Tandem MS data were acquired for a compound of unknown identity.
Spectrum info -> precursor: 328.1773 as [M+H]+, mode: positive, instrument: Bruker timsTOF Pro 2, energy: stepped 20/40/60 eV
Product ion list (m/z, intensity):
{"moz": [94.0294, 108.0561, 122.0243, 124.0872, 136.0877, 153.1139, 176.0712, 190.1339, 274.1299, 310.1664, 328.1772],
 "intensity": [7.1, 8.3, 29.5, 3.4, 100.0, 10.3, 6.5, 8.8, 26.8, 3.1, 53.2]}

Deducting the [M+H]+ adduct from the precursor gives 328.1773 - 1.0073 = 327.1700 Da.
Taking C17H21N5O2 from the 30 candidates at 10 ppm (+1.5 ppm error, RDBE 10).
How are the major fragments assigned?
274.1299 C13H16N5O2+, loss of C4H6
176.0712 C10H10NO2+, loss of C7H12N4
153.1139 C7H13N4+, loss of C10H9NO2
136.0877 C7H10N3+, loss of C10H12N2O2
122.0243 C6H4NO2+, loss of C11H18N4
108.0561 C5H6N3+, loss of C12H16N2O2
94.0294 C5H4NO+, loss of C12H18N4O
Pieces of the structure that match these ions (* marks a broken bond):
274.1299 *Oc1ccc(C(=O)NCCc2nnc3n2CCC3)cn1
176.0712 *C(=O)c1ccc(OCC2CC2)nc1
153.1139 *NCCc1nnc2n1CCC2
136.0877 *CCc1nnc2n1CCC2
Identified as O=C(NCCc1nnc2n1CCC2)c1ccc(OCC2CC2)nc1 (molecular formula C17H21N5O2).
